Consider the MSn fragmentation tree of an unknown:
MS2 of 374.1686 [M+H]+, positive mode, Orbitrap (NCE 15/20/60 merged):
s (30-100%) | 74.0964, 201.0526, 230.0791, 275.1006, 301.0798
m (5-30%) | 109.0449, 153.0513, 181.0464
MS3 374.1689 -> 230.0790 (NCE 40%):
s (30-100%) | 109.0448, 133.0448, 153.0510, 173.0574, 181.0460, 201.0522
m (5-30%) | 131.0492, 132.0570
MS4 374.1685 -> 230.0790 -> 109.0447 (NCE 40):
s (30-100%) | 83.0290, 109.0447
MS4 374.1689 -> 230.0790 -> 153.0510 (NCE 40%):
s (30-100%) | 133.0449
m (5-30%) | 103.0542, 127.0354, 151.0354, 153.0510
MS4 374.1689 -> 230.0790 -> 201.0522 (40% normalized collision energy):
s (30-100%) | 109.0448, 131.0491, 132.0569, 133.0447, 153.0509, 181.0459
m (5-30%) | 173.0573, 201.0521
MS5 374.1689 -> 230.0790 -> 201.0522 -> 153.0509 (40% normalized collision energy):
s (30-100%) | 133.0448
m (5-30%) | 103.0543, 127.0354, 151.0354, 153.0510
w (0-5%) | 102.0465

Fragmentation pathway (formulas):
C17H23F3N3O3+ -(C6H12N2O2)-> C11H11F3NO+ -(C2H4FNO)-> C9H7F2+
C17H23F3N3O3+ -(C6H12N2O2)-> C11H11F3NO+ -(CH3N)-> C10H8F3O+ -(CHFO)-> C9H7F2+
formula: C17H22F3N3O3
smiles: CC(C)(C)NC(=O)NC(=O)CNC1Cc2ccccc2OC1C(F)(F)F
